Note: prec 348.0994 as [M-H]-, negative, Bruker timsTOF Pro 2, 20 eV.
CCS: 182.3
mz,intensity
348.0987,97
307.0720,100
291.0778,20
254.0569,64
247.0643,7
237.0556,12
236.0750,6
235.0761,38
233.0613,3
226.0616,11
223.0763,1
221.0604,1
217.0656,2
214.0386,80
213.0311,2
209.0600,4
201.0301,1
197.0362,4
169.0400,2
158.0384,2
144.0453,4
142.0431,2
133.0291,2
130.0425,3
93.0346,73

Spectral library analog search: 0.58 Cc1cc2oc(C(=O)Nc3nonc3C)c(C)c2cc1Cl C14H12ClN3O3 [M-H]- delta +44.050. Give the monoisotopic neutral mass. 349.1063. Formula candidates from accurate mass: C19H15N3O4 (+1.2 ppm), C18H18F2NO2P (+6.7 ppm), C16H25Cl2NOS (+9.4 ppm); 88 CHNOPSFCl formulas within 10 ppm. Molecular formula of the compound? C19H15N3O4. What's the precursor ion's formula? C19H14N3O4-. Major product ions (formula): 254.0569 C13H8N3O3-, 247.0643 C16H9NO2-, 235.0761 C16H11O2-, 226.0616 C12H8N3O2-, 144.0453 C9H6NO-, 93.0346 C6H5O-. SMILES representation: c1ccc2oc(C(=O)Nc3nonc3C)c(COc3ccccc3)c2c1.
